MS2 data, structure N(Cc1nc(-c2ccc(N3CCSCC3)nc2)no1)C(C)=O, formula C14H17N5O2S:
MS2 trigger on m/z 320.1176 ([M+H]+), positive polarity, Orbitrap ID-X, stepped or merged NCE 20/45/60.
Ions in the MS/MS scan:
61.0105 53
73.0394 34
87.0261 22
132.0554 158
146.0711 424
161.0820 23
178.0433 109
206.0746 185
246.0985 155
260.1143 85
292.0867 106
320.1175 999
